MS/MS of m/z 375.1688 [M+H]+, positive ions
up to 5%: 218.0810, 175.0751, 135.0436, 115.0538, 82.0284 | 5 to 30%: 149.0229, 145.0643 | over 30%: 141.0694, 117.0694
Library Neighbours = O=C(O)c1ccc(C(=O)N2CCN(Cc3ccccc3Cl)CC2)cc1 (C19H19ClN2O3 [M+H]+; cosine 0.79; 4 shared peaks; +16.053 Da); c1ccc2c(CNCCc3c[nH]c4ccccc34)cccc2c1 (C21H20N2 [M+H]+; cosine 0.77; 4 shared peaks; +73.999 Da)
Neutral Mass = 374.1630
Formula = C23H22N2O3
Fragments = 175.0751 C11H11O2+; 145.0643 C10H9O+; 141.0694 C11H9+; 117.0694 C9H9+; 115.0538 C9H7+
Smiles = C1CC(c2ccc3c(c2)OCO3)CN1C(=O)NCc1cccc2ccccc12
Instrument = Orbitrap ID-X
Collision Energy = NCE 60%
